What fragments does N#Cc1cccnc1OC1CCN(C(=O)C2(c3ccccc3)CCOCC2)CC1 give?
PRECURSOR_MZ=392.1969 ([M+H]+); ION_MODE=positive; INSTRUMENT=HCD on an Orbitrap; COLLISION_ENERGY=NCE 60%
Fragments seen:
- dominant (30-100%): 91.0540 [C7H7+],131.0854 [C10H11+],143.0855 [C11H11+],117.0697 [C9H9+],105.0697 [C8H9+],161.0962 [C11H13O+]
- intermediate (5-30%): 158.0965 [C11H12N+],103.0540 [C8H7+]
